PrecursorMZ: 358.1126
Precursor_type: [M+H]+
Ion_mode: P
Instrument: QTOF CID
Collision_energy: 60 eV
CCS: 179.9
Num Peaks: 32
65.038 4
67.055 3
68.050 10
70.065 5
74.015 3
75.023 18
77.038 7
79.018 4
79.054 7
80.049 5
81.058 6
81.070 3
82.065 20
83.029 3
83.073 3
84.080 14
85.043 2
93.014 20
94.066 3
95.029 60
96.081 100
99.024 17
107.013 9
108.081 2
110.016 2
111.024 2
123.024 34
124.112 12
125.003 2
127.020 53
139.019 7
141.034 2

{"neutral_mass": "357.1046", "formula": "C16H20FNO5S", "fragments": "124.112 C8H14N+, 123.024 C7H4FO+, 96.081 C6H10N+, 95.029 C6H4F+, 93.014 C6H2F+, 84.080 C5H10N+, 82.065 C5H8N+, 75.023 C6H3+", "smiles": "O=C(O)COc1ccc(S(=O)(=O)N2CCCC(C3CC3)C2)cc1F"}
